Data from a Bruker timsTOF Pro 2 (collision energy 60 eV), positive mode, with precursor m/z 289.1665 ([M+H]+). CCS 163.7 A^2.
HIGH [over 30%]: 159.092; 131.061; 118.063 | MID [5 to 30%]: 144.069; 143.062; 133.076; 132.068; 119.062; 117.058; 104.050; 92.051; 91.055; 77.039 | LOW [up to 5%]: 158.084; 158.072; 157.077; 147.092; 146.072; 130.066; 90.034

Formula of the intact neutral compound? C15H20N4O2
Elucidated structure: CCC(=O)NCC(=O)NCc1nc2ccccc2n1CC
